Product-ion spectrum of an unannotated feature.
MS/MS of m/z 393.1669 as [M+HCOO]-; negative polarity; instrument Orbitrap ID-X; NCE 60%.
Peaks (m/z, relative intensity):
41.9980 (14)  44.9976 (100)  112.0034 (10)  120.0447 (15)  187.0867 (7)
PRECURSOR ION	C19H25N2O7-
FRAGMENTS	112.0034 C4H2NO3-; 44.9976 CHO2-; 41.9980 CNO-
FORMULA	C18H24N2O5
RDBE	8
SMILES	COC(=O)C1CC(NC(=O)c2ccccc2)CN1C(=O)OC(C)(C)C
